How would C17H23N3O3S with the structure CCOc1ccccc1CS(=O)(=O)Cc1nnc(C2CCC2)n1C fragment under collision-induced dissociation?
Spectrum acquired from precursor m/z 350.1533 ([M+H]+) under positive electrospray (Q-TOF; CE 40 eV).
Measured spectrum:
79.0547 : 3.3 C6H7+,
91.0548 : 76.1 C7H7+,
97.0640 : 7.5,
107.0498 : 14.3 C7H7O+,
107.0863 : 20.9 C8H11+,
109.0636 : 3.3 C7H9O+,
117.0704 : 6.0 C9H9+,
122.0717 : 27.2 C6H8N3+,
123.0796 : 25.6 C8H11O+,
124.0872 : 21.0 C6H10N3+,
135.0809 : 71.0 C9H11O+,
136.0873 : 60.5 C7H10N3+,
150.1031 : 54.5 C8H12N3+,
151.1106 : 100.0,
212.1187 : 31.9,
229.1217 : 4.6,
230.1297 : 16.0,
240.1500 : 21.4,
258.1607 : 41.8,
286.1916 : 3.7
